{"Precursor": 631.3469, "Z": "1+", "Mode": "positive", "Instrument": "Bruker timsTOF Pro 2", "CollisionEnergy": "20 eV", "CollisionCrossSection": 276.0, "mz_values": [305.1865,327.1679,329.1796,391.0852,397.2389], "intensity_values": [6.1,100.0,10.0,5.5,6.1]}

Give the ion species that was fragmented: [2M+Na]+
MolecularFormula: C17H24N2O3
Elemental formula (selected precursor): C34H48N4NaO6+
Note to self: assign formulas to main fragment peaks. 327.1679 C17H24N2NaO3+
